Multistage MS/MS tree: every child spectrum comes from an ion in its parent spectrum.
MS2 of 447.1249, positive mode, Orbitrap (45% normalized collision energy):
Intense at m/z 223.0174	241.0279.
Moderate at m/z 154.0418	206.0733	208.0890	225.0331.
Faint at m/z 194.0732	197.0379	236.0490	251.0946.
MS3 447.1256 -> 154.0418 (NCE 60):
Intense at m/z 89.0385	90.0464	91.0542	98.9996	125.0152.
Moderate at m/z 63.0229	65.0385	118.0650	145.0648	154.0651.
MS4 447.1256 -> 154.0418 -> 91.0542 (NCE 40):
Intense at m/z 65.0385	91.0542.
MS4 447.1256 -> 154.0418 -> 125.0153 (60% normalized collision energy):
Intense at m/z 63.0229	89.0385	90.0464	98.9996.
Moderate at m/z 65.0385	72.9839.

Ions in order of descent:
C21H24ClN4O3S+ -(C13H15N3O3S)-> C8H9ClN+ -(CH2ClN)-> C7H7+
C21H24ClN4O3S+ -(C13H15N3O3S)-> C8H9ClN+ -(CH3N)-> C7H6Cl+
Adduct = [M+H]+
Formula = C21H23ClN4O3S
Smiles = Cc1ccc(Cl)cc1N1CCC(CNC(=O)c2nc(S(C)(=O)=O)n3ccccc23)C1
